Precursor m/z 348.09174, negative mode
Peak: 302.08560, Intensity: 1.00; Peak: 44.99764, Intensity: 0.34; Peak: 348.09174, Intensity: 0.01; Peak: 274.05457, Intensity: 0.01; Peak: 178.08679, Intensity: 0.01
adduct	[M+HCOO]-
formula	C16H17NO3S
fragments	302.08560 C16H16NO3S-
smiles	O=C(Cc1cccs1)NCC1(O)CCOc2ccccc21
instrument	Orbitrap ID-X
collision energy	15% (normalized)
